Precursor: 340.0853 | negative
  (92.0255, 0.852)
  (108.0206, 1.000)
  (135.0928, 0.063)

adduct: [M-H]-
formula: C15H19NO6S
fragments: 92.0255 C6H4O-
smiles: O=C(O)COc1ccc(S(=O)(=O)N2CCOCC3(CC3)C2)cc1
instrument: Bruker timsTOF Pro 2
collision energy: 60 eV
ccs: 195.8
